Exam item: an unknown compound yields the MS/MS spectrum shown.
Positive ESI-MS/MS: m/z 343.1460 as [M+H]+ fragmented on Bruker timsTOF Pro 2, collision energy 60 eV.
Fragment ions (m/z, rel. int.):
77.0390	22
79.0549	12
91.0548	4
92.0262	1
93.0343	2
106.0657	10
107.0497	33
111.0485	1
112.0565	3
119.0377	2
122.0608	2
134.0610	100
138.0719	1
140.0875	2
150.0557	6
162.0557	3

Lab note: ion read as [M+H]+, so M = 343.1460 - 1.0073 = 342.1387 Da.
Of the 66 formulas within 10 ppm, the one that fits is C19H19FN2O3 (+2.2 ppm, RDBE 11).
Fragment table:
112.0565 C6H7FN+, loss of C13H13NO3
107.0497 C7H7O+, loss of C12H13FN2O2
106.0657 C7H8N+, loss of C12H12FNO3
77.0390 C6H5+, loss of C13H15FN2O3; phenyl
Putative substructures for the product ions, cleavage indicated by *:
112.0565 *N(*)c1cccc(F)c1
107.0497 *COc1ccccc1*
In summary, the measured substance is CCN(C(=O)CCN1C(=O)COc2ccccc21)c1cccc(F)c1, of composition C19H19FN2O3.
